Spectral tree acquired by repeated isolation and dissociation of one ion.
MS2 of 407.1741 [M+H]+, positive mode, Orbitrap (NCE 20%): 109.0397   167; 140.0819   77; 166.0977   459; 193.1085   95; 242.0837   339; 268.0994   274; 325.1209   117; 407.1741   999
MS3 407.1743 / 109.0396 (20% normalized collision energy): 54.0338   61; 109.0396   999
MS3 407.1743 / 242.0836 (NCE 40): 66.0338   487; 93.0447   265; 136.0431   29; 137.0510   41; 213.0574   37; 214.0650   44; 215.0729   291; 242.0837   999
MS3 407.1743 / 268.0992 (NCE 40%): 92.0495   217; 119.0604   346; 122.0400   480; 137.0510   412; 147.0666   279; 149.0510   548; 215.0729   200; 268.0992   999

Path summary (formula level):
C20H20FN8O+, minus C15H15FN6 gives C5H5N2O+
C20H20FN8O+, minus C8H11N3O gives C12H9FN5+
C20H20FN8O+, minus C6H9N3O gives C14H11FN5+
Molecular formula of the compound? C20H19FN8O
Putative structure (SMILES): c1cc(N2CC(N(C)C(=O)c3ccn(C)n3)C2)nn2c(-c3cccc(F)c3)nnc12
